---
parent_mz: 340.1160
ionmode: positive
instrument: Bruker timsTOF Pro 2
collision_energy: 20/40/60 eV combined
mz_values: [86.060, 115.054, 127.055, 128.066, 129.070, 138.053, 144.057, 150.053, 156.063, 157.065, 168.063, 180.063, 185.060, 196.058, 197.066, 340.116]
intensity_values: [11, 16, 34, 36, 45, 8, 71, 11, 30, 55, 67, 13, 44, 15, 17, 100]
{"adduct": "[M+H]+", "formula": "C17H16F3NO3", "smiles": "c1cccc2cc(OCC(=O)N3CCC(O)(C(F)(F)F)C3)ccc12"}
